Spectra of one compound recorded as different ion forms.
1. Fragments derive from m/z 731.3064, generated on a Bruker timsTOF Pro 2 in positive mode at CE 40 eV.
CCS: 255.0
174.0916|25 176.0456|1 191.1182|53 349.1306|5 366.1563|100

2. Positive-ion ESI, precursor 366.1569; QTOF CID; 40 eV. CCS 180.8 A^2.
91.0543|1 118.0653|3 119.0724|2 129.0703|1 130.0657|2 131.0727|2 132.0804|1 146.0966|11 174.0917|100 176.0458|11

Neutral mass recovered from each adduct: 365.1496 from 731.3064 as [2M+H]+, 365.1496 from 366.1569 as [M+H]+.
1. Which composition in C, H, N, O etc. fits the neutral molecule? C19H19N5O3
2. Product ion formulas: from the [M+H]+ precursor, 176.0458 C8H6N3O2+, 174.0917 C11H12NO+, 146.0966 C10H12N+
3. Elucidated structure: Cn1ncc2c(O)c(C(=O)NCc3cccc(N4CCCC4=O)c3)cnc21
